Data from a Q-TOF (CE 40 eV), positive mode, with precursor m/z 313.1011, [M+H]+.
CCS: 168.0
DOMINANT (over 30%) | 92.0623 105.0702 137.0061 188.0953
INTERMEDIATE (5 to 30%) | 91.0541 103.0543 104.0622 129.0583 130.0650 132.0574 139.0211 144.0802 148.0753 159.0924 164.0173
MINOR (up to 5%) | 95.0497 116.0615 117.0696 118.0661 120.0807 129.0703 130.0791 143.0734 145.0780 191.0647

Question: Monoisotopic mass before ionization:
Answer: 312.0932
Question: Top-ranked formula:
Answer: C17H16N2O2S
Question: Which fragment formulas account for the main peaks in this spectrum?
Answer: 188.0953 C11H12N2O+, 137.0061 C7H5OS+, 105.0702 C8H9+
Question: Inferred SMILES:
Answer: Cc1ccccc1Cc1nnc(CSc2ccccc2O)o1
Question: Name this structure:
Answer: 2-[({5-[(2-methylphenyl)methyl]-1,3,4-oxadiazol-2-yl}methyl)sulfanyl]phenol
